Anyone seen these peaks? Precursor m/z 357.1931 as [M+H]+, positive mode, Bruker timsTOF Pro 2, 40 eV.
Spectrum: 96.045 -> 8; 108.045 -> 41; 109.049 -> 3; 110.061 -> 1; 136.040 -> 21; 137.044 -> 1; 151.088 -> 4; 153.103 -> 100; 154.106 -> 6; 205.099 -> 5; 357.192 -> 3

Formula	C19H24N4O3
Groups	amide, tertiary amine, pyridine, pyrrolidine
Smiles	CN(C)Cc1cc(OC2CCN(C(=O)c3cccc(=O)n3C)C2)ccn1
